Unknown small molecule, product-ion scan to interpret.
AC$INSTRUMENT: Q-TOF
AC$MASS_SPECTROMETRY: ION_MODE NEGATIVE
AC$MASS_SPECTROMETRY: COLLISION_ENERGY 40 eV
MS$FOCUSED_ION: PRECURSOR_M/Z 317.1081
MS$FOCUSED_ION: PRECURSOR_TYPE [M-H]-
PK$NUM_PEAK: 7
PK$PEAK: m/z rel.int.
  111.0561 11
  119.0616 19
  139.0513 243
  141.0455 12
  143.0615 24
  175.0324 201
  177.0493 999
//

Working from [M-H]-: M = 317.1081 + 1.0073 = 318.1154 Da.
59 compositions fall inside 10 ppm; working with C15H18N4O2S (+1.0 ppm; RDBE 9).
Can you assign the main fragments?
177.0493 C9H9N2S-, loss of C6H8N2O2
175.0324 C9H7N2S-, loss of C6H10N2O2
139.0513 C6H7N2O2-, loss of C9H10N2S
Candidate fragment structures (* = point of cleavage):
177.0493 *c1sc2nc(C)nc(C)c2c1C
175.0324 *c1sc2nc(C)nc(C)c2c1C
139.0513 *C(=O)NCC(=O)NC1CC1
Everything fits Cc1nc(C)c2c(C)c(C(=O)NCC(=O)NC3CC3)sc2n1, a C15H18N4O2S molecule.
